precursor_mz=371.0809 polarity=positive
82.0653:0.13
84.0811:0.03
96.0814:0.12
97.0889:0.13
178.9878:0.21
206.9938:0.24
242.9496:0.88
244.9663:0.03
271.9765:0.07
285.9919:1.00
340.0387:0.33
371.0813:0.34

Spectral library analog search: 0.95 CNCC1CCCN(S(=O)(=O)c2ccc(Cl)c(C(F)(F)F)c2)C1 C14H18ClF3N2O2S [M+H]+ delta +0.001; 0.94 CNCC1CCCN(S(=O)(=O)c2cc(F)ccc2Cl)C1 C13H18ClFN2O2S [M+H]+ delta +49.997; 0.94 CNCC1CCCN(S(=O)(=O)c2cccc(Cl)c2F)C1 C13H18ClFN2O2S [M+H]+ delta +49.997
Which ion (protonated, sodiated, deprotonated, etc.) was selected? [M+H]+
What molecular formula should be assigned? C14H18ClF3N2O2S
Indicative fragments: 84.0811 = tetrahydropyridinium (piperidine type)
What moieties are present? secondary amine, sulfonamide, benzene ring, piperidine, trifluoromethyl, aryl chloride
Report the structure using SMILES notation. CNCC1CCCN(S(=O)(=O)c2ccc(C(F)(F)F)cc2Cl)C1
Which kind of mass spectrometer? Bruker timsTOF Pro 2
Collision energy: 40 eV
Collision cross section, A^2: 177.6
